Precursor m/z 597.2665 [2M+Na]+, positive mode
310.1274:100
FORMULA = C14H17N5O2
FRAGMENTS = 310.1274 C14H17N5NaO2+
INSTRUMENT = Bruker timsTOF Pro 2
COLLISION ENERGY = stepped 20/40/60 eV
CCS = 265.8
